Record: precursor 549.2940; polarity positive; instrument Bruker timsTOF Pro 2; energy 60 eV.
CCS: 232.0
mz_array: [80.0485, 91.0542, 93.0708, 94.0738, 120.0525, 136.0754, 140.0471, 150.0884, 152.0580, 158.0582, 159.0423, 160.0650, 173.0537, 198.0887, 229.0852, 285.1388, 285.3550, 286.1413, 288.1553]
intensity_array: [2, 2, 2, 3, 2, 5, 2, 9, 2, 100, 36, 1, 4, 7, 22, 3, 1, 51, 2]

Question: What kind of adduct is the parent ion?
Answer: [2M+Na]+
Question: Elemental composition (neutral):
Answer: C15H21NO3
Question: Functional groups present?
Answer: carboxylic acid, amide, benzene ring
Question: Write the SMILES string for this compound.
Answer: Cc1cccc(C(=O)NC(C)(C)C(C)(C)C(=O)O)c1
